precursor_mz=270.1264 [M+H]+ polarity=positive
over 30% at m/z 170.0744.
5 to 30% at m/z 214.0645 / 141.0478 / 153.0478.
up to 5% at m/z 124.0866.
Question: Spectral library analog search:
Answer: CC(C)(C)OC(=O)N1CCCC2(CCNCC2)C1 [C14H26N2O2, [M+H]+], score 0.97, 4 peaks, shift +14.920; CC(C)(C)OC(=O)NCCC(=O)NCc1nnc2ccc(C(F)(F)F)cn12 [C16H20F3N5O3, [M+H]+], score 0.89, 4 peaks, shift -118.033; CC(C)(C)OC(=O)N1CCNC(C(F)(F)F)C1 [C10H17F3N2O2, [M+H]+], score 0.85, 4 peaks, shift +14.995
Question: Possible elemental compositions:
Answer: C10H21FNO4P (-0.4 ppm), C12H19N3O2S (-2.5 ppm), C13H20NO3P (+3.9 ppm), C12H16F5N (-4.3 ppm); 10 CHNOPSFCl formulas within 5 ppm
Question: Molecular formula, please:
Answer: C12H19N3O2S
Question: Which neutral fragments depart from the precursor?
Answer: C4H8 (butene) to 214.0645; C5H8O2 (a Boc group, as isobutene + CO2) to 170.0744
Question: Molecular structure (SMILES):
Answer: CC(C)(C)OC(=O)N1CCCC1c1csc(N)n1
Question: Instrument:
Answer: Orbitrap ID-X
Question: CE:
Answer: NCE 20%
